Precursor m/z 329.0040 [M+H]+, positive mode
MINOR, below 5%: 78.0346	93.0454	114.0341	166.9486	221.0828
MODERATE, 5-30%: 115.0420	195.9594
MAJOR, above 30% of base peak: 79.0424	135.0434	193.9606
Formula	C14H9BrN4O
Fragments	193.9606 C8H5BrN+; 135.0434 C6H5N3O+; 115.0420 C8H5N+; 114.0341 C8H4N+
Smiles	c12ccccn1c(=O)n(Cc1cc(C#N)ccc1Br)n2
Instrument	Bruker timsTOF Pro 2
Collision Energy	40 eV
